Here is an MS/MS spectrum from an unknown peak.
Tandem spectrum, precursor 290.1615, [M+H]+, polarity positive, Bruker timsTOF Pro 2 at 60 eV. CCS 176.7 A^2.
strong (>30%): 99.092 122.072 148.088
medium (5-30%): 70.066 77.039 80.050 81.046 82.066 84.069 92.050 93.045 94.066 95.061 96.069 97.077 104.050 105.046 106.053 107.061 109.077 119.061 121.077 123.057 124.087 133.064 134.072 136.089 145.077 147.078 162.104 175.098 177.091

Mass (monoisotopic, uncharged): 289.1539
What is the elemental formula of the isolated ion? C14H20N5O2+
Major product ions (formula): 148.088 C8H10N3+; 122.072 C6H8N3+; 99.092 C5H11N2+; 95.061 C5H7N2+; 70.066 C4H8N+
Can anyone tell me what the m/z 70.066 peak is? C4H8N+
Anyone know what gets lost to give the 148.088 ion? C6H10N2O2
Predicted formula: C14H19N5O2
How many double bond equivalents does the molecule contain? 8
Which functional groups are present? lactam, tertiary amine, piperazine, pyrazole
Resolved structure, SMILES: Cc1c(-c2cc(CN3CCNC(=O)C3C)on2)cnn1C
